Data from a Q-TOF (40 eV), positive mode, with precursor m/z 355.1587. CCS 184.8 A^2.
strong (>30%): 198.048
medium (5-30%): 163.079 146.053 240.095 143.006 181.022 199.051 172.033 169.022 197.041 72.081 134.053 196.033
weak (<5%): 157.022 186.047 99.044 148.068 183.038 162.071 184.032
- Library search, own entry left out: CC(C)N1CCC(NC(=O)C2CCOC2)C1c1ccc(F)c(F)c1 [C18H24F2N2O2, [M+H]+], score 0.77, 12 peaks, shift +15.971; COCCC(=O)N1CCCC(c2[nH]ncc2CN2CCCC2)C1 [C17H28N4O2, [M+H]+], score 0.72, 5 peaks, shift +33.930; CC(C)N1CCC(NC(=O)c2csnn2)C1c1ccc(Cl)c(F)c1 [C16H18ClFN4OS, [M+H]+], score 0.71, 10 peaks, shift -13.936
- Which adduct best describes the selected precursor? [M+H]+
- What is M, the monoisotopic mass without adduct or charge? 354.1510
- Formula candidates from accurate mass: C18H24ClFN2O2 (+1.1 ppm), C8H22ClF3N8O2 (+2.2 ppm), C16H23FN4O2S (-3.3 ppm), C15H28ClFN2O2S (-8.4 ppm), C16H32ClO2PS (-9.9 ppm); 63 CHNOPSFCl formulas within 10 ppm
- Neutral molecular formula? C18H24ClFN2O2
- Which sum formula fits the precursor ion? C18H25ClFN2O2+
- Determine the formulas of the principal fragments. 198.048 C10H10ClFN+; 163.079 C10H10FN+; 146.053 C10H7F+
- SMILES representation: CC(C)N1CCC(NC(C(=O)O)C2CC2)C1c1ccc(Cl)c(F)c1
